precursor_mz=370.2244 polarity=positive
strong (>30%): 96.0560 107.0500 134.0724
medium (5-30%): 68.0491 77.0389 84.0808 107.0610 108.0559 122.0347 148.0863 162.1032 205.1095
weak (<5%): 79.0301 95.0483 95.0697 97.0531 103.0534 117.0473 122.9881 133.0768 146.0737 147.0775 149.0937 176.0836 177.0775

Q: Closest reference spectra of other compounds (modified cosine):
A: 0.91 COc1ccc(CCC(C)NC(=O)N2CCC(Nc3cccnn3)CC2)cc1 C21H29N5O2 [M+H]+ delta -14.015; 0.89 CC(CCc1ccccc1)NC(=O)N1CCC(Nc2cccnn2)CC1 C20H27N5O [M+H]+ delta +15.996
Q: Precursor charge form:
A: [M+H]+
Q: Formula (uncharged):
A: C20H27N5O2
Q: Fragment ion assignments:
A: 134.0724 C7H8N3+; 108.0559 C5H6N3+; 107.0500 C7H7O+; 96.0560 C4H6N3+; 84.0808 C5H10N+
Q: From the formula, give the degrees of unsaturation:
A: 10
Q: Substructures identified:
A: phenol, urea, benzene ring, piperidine
Q: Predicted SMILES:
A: CC(CCc1ccc(O)cc1)NC(=O)N1CCC(Nc2cccnn2)CC1
Q: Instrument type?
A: Bruker timsTOF Pro 2
Q: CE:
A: 60 eV
Q: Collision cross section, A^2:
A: 184.5
